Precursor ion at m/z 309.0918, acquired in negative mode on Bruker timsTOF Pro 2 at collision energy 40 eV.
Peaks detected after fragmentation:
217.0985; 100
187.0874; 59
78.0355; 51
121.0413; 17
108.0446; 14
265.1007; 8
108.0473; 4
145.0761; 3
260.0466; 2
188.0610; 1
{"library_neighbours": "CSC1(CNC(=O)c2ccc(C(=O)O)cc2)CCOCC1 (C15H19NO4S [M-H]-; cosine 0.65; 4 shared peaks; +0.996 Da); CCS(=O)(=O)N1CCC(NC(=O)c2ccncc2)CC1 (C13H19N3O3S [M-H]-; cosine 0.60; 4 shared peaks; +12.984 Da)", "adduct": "[M-H]-", "candidate_formulas": "C14H18N2O4S (+1.1 ppm), C17H14F4O (+3.2 ppm), C16H16F2O4 (-8.3 ppm); 56 CHNOPSFCl formulas within 10 ppm", "formula": "C14H18N2O4S", "fragments": "265.1007 C13H17N2O2S-, 217.0985 C12H13N2O2-, 187.0874 C11H11N2O-, 121.0413 C6H5N2O-, 108.0446 C6H6NO-, 78.0355 C5H4N-", "groups": "carboxylic acid; amide; thioether; pyridine", "smiles": "CSC1(CNC(=O)c2ccc(C(=O)O)nc2)CCOCC1", "name": "5-({[4-(methylsulfanyl)oxan-4-yl]methyl}carbamoyl)pyridine-2-carboxylic acid"}
